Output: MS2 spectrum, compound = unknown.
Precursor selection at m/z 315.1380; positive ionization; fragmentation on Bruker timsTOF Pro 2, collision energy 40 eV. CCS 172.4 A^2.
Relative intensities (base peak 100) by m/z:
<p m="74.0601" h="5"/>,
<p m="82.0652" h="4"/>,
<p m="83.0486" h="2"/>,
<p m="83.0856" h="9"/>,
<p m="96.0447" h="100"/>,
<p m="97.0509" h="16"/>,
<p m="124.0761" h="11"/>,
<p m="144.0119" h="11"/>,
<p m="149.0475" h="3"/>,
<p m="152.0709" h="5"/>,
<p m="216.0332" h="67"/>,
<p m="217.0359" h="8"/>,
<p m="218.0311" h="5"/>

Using [M+H]+, the arithmetic 315.1380 - 1.0073 gives 314.1307 Da for M.
Mass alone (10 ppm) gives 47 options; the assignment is C14H22N2O4S, error +2.2 ppm, RDBE 5.
Diagnostic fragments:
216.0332 C8H10NO4S+, loss of C6H13N
144.0119 C5H6NO2S+, loss of C9H17NO2
124.0761 C7H10NO+, loss of C7H13NO3S
96.0447 C5H6NO+, loss of C9H17NO3S
83.0856 C6H11+, loss of C8H12N2O4S
82.0652 C5H8N+, loss of C9H15NO4S
74.0601 C3H8NO+, loss of C11H15NO3S
Rough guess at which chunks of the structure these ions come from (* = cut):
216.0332 *C(=O)C(C)S(=O)(=O)Cc1cc(C)on1
124.0761 *C(=O)NC1CCCCC1
96.0447 *Cc1cc(C)on1
83.0856 *C1CCCCC1
Thus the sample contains N-cyclohexyl-2-[(5-methyl-1,2-oxazol-3-yl)methanesulfonyl]propanamide (C14H22N2O4S), drawn as Cc1cc(CS(=O)(=O)C(C)C(=O)NC2CCCCC2)no1.
